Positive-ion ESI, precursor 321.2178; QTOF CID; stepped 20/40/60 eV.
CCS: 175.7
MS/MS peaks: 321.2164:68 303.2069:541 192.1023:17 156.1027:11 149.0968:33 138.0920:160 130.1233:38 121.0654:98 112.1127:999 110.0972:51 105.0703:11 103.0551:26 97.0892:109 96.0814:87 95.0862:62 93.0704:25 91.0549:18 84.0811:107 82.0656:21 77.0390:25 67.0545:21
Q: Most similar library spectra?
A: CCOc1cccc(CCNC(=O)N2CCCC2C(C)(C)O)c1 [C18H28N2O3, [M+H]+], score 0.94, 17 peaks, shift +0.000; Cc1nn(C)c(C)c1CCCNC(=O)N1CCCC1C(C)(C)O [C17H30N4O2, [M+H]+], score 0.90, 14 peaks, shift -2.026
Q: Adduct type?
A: [M+H]+
Q: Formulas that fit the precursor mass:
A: C18H28N2O3 (+1.7 ppm), C17H33ClO3 (-4.1 ppm), C12H29N6O2P (+4.9 ppm), C18H31ClF2 (+7.1 ppm); 15 CHNOPSFCl formulas within 10 ppm
Q: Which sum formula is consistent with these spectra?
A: C18H28N2O3
Q: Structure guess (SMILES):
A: CCOc1ccccc1CCNC(=O)N1CCCC1C(C)(C)O
